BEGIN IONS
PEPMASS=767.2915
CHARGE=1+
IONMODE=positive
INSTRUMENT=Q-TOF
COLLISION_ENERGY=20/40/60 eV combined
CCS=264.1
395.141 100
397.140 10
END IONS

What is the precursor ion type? [2M+Na]+
Formula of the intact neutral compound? C20H24N2O3S
